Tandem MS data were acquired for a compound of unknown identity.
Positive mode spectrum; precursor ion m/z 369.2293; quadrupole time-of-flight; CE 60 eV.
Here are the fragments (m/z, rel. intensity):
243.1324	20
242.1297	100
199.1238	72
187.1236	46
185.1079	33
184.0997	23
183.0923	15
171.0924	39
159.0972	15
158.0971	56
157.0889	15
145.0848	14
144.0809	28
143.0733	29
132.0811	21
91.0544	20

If [M+H]+ is correct, the neutral compound is 369.2293 - 1.0073 = 368.2220 Da.
Formula: C21H28N4O2, +2.2 ppm, RDBE 10 (one of 41 candidates at 10 ppm).
Product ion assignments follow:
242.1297 C14H16N3O+, loss of C7H13NO
199.1238 C13H15N2+, loss of C8H14N2O2
187.1236 C12H15N2+, loss of C9H14N2O2
185.1079 C12H13N2+, loss of C9H16N2O2
184.0997 C12H12N2+, loss of C9H17N2O2
183.0923 C12H11N2+, loss of C9H18N2O2
171.0924 C11H11N2+, loss of C10H18N2O2
91.0544 C7H7+, loss of C14H22N4O2
Cleavage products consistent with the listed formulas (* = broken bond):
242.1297 *C(=O)NCc1c(C)nn(-c2ccccc2C)c1C
199.1238 *Cc1c(C)nn(-c2ccccc2C)c1C
187.1236 *c1c(C)nn(-c2ccccc2C)c1C
185.1079 *c1c(C)nn(-c2ccccc2C)c1C
Confirmed: Cc1ccccc1-n1nc(C)c(CNC(=O)N2CC(O)CC2C2CC2)c1C (C21H28N4O2).
